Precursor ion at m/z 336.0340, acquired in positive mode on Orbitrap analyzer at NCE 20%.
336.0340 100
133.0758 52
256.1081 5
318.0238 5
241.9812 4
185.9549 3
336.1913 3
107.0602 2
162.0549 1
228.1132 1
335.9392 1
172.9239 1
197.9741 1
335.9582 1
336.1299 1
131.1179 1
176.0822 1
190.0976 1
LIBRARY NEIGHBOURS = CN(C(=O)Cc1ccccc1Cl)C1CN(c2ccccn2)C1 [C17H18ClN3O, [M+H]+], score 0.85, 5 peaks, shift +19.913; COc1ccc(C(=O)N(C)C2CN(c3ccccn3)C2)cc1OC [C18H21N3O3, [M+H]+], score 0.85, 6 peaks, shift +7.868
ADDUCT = [M+H]+
FORMULA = C14H14BrN3O2
FRAGMENTS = 318.0238 C14H13BrN3O+, 256.1081 C14H14N3O2+, 241.9812 C9H9BrNO2+, 185.9549 C6H5BrNO+, 133.0758 C8H9N2+
GROUPS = amide, pyridine, furan, aryl bromide
SMILES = CN(C(=O)c1ccc(Br)o1)C1CN(c2ccccn2)C1
